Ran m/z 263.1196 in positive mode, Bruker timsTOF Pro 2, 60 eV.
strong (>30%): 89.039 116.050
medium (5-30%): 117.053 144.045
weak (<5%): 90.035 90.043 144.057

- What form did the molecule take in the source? [M+H]+
- MolecularFormula: C14H15FN2O2
- Assign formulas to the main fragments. 144.045 C9H6NO+; 116.050 C5H7FNO+; 89.039 C4H6FO+
- Single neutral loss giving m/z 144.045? C5H10FNO
- Equivalents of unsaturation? 8
- Compound: [(2S,4S)-4-fluoro-1-(1H-indole-6-carbonyl)pyrrolidin-2-yl]methanol
- SMILES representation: O=C(c1ccc2cc[nH]c2c1)N1CC(F)CC1CO
